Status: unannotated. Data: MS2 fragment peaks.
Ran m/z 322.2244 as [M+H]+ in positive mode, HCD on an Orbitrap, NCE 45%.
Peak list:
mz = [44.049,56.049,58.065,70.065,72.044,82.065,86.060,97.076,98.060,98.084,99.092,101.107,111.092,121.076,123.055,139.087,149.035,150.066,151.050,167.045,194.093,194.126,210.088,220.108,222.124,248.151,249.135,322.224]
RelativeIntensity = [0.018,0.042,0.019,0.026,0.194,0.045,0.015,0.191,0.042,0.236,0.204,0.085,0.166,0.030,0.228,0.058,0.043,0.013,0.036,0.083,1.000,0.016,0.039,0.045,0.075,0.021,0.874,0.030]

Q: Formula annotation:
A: C16H27N5O2
Q: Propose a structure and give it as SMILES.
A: Cc1cc(C(=O)N2CCN(C)CC2)nn1CC(=O)NCC(C)C
